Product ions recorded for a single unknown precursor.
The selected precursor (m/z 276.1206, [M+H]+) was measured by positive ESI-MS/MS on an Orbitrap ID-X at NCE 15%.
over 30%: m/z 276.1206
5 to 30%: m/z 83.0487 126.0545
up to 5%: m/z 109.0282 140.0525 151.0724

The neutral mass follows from [M+H]+ as 276.1206 - 1.0073 = 275.1133 Da.
10 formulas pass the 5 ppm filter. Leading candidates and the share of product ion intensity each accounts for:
C13H16F3NO2 0.0 ppm, 100%
C11H13N7O2 +0.9 ppm, 87%
C8H17ClF3N5 +3.1 ppm, 61%
C8H14FN7O3 -3.2 ppm, 87%
The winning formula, C13H16F3NO2, shows a 0.0 ppm deviation and RDBE 5.
My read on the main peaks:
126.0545 C6H8NO2+, loss of C7H9F3
83.0487 C5H7O+, loss of C8H10F3NO
In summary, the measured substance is Cc1cc(C(=O)NC2CCC(C(F)(F)F)CC2)co1, of composition C13H16F3NO2.
